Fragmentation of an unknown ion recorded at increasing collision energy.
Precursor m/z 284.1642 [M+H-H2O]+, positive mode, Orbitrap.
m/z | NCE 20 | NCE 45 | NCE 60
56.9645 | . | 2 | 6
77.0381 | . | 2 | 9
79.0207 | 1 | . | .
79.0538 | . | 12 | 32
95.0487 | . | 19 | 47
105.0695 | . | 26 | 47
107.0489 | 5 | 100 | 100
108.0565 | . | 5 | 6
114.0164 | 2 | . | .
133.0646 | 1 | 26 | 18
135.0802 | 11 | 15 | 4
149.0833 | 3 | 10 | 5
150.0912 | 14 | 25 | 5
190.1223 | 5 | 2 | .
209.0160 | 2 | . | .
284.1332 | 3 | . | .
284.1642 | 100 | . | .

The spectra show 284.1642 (C18H22NO2+) as the strongest signal at low energy, with 107.0489 (C7H7O+) taking its place at high energy.
Assigned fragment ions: 150.0912 C9H12NO+, 149.0833 C9H11NO+, 135.0802 C9H11O+, 133.0646 C9H9O+, 107.0489 C7H7O+, 105.0695 C8H9+, 95.0487 C6H7O+, 79.0538 C6H7+. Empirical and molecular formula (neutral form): C18H23NO3. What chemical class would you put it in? Benzenoids > Benzene and substituted derivatives > Phenylpropanes. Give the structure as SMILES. CC(COc1ccccc1)NC(C)C(O)c1ccc(O)cc1. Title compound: isoxsuprine.
